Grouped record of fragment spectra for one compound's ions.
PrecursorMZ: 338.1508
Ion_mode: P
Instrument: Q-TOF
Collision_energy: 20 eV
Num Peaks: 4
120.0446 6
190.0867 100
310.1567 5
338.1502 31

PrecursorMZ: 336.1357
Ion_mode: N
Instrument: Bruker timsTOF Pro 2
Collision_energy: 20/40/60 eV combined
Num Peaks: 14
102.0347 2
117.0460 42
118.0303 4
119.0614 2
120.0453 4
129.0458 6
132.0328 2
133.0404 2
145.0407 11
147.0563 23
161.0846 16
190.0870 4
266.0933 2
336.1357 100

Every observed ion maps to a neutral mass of 337.1435 from 338.1508 as [M+H]+, 337.1430 from 336.1357 as [M-H]-.
1. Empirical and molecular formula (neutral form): C19H19N3O3
2. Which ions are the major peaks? from the [M-H]- precursor, 161.0846 C10H11NO-; 147.0563 C8H7N2O-; 145.0407 C8H5N2O-; 129.0458 C8H5N2-; 117.0460 C7H5N2-
3. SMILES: CCCC(=O)Nc1ccc(C(=O)N2CC(=O)Nc3ccccc32)cc1
4. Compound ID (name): N-[4-(3-oxo-1,2,3,4-tetrahydroquinoxaline-1-carbonyl)phenyl]butanamide
